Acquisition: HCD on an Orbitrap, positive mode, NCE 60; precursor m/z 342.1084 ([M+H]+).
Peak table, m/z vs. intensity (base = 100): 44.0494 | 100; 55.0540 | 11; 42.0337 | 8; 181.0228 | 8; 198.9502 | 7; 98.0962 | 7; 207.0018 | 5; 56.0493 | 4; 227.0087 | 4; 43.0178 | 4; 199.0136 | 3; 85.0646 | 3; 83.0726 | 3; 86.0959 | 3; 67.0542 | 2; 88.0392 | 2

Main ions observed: 55.0540 C4H7+, 44.0494 C2H6N+, 42.0337 C2H4N+. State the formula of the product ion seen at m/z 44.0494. C2H6N+. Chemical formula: C15H17F2N3O2S. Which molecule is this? 1-[2-(difluoromethyl)-1,3-benzothiazol-7-yl]-3-methyl-3-[(3-methyloxetan-3-yl)methyl]urea. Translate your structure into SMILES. C(=O)(Nc1cccc2nc(C(F)F)sc12)N(C)CC1(C)COC1.
